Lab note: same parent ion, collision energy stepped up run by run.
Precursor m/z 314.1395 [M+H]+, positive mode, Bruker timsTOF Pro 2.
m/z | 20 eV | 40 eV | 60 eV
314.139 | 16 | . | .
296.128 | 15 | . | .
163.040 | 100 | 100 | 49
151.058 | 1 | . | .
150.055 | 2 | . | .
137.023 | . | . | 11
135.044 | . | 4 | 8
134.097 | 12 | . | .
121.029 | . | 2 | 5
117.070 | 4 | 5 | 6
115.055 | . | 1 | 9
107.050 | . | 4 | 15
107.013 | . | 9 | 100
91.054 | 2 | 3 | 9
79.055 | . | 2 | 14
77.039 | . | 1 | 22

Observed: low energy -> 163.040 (C9H7O3+) base peak; high energy -> 107.013 (C6H3O2+) base peak.
1. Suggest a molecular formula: C18H19NO4
2. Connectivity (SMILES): O=C(NCC(O)Cc1ccccc1)c1cccc2c1OCCO2
